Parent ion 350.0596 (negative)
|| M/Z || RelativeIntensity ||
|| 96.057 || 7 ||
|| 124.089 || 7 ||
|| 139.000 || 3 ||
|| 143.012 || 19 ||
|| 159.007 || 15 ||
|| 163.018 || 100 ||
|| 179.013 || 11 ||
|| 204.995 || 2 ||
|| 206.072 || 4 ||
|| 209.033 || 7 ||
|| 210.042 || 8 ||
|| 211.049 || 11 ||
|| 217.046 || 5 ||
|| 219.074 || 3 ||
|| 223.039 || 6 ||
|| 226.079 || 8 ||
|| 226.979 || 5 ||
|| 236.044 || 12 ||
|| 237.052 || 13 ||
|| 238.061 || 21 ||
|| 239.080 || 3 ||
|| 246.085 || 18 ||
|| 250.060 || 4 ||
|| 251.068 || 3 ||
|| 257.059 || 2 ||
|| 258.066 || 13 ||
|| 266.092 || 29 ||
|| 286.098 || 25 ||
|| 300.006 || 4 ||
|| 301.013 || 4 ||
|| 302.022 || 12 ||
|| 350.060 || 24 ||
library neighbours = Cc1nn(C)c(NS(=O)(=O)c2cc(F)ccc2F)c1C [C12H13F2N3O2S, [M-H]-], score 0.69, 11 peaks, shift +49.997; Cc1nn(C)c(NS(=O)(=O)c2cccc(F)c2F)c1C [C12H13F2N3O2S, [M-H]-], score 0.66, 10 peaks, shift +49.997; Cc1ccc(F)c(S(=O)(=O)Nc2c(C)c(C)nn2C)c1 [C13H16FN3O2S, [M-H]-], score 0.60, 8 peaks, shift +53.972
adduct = [M-H]-
neutral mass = 351.0665
candidate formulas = C21H9F4N (-0.7 ppm), C13H13F4N3O2S (+1.2 ppm), C15H14ClF4NO2 (+5.6 ppm), C13H11ClFN7O2 (+6.3 ppm); 114 CHNOPSFCl formulas within 10 ppm
formula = C13H13F4N3O2S
smiles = FC(F)(F)c1ccc(S(=O)(=O)Nc2c(C)cnn2CC)c(F)c1
instrument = Bruker timsTOF Pro 2
collision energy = 40 eV
ccs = 167.4
